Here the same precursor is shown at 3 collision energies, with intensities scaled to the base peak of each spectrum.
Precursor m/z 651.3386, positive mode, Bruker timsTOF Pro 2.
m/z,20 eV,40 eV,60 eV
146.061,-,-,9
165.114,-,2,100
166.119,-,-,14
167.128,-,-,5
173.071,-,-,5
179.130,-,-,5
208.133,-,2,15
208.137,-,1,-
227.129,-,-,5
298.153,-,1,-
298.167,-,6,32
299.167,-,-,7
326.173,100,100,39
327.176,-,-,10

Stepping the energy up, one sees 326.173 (C16H20N7O+) lose its lead to 165.114 (C8H13N4+).
adduct	[2M+H]+
fragments	326.173 C16H20N7O+, 165.114 C8H13N4+
formula	C16H19N7O
smiles	CC(C)c1nnc2n1CCN(C(=O)Cn1nnc3ccccc31)C2
name	2-(1H-1,2,3-benzotriazol-1-yl)-1-[3-(propan-2-yl)-5H,6H,7H,8H-[1,2,4]triazolo[4,3-a]pyrazin-7-yl]ethan-1-one
